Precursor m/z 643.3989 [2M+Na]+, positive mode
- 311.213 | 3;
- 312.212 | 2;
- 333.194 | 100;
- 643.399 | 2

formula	C20H26N2O
precursor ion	C40H52N4NaO2+
instrument	Bruker timsTOF Pro 2
collision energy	20/40/60 eV combined
ccs	262.6
